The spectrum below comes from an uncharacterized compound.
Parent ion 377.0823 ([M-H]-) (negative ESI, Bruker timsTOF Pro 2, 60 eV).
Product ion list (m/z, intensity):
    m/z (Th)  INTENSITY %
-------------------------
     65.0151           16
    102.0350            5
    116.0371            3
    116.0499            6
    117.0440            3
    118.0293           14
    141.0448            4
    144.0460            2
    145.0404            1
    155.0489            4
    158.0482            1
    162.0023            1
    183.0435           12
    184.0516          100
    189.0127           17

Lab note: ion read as [M-H]-, so M = 377.0823 + 1.0073 = 378.0896 Da.
We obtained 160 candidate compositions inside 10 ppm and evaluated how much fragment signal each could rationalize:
C14H19FN2O7S -0.3 ppm, 100%
C18H14N6O2S -0.8 ppm, 100%
C12H13F3N6O5 -1.0 ppm, 100%
C13H15ClN10S +1.4 ppm, 100%
Coverage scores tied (C18H14N6O2S, C12H13F3N6O5); formula set to C18H14N6O2S (-0.8 ppm, RDBE 15).
Formulas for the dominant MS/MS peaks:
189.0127 C9H5N2OS-, loss of C9H8N4O
118.0293 C7H4NO-, loss of C11H9N5OS
102.0350 C7H4N-, loss of C11H9N5O2S
Assigned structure COc1cccc(-c2nsc(NC(=O)c3ccccc3-n3ccnn3)n2)c1; molecular formula C18H14N6O2S.
